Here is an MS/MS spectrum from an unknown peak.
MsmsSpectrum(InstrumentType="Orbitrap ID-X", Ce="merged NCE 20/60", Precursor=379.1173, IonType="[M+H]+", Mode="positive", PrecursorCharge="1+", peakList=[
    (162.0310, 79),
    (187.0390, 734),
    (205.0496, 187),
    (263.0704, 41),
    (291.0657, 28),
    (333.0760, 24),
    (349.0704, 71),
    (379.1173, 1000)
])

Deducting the [M+H]+ adduct from the precursor gives 379.1173 - 1.0073 = 378.1100 Da.
70 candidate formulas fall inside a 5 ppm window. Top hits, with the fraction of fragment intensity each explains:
C22H18O6 -0.8 ppm, 100%
C16H19N4O5P +1.9 ppm, 100%
C15H18N6O4S -2.6 ppm, 100%
Coverage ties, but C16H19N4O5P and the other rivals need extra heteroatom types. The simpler C22H18O6 is right (-0.8 ppm; RDBE 14).
Fragment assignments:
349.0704 C20H13O6+, loss of C2H6
263.0704 C17H11O3+, loss of C5H8O3
187.0390 C11H7O3+, loss of C11H12O3
162.0310 C9H6O3+, loss of C13H13O3
Organism(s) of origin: Piscidia piscipula, Millettia ferruginea and 5 more
This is Jamaicin (C22H18O6): COc1cc2c(cc1-c1coc3c4c(ccc3c1=O)OC(C)(C)C=C4)OCO2
Positional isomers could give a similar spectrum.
